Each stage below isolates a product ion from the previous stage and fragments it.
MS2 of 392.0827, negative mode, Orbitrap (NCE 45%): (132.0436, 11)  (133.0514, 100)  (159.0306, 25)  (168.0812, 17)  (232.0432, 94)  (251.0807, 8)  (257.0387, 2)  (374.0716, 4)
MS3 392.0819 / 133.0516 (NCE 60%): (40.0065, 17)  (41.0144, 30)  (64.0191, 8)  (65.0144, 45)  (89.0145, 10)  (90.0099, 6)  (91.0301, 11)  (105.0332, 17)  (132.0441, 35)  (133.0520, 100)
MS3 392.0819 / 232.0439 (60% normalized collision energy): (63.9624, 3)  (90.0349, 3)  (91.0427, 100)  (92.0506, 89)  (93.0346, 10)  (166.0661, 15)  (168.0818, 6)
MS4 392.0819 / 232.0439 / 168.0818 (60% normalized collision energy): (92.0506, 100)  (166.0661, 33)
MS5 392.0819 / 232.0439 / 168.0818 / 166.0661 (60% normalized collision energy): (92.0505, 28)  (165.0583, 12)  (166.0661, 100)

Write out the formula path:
C19H14N5O3S-, minus C13H9NO3S gives C6H5N4-
C19H14N5O3S-, minus C7H4N4O gives C12H10NO2S-
State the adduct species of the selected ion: [M-H]-
Based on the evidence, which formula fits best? C19H15N5O3S
In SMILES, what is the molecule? O=C(Nc1nc2ccncc2[nH]1)c1ccc(NS(=O)(=O)c2ccccc2)cc1
